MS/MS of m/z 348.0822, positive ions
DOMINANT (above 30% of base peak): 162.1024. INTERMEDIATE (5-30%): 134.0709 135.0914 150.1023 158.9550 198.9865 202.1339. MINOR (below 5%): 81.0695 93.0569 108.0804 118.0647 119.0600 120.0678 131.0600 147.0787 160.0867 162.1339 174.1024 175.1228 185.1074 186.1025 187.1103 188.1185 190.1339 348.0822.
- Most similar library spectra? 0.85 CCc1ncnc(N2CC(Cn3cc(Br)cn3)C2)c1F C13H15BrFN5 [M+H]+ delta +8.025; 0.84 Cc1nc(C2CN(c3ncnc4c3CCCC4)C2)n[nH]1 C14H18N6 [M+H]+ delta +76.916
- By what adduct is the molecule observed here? [M+H]+
- Formula: C15H18BrN5
- Annotate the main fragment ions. 202.1339 C12H16N3+; 198.9865 C7H8BrN2+; 162.1024 C9H12N3+; 135.0914 C8H11N2+; 134.0709 C7H8N3+
- In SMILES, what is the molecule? C1C(Cn2cc(Br)cn2)CN1c1ncnc2c1CCCC2
- Which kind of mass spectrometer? Orbitrap ID-X
- Energy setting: NCE 60%
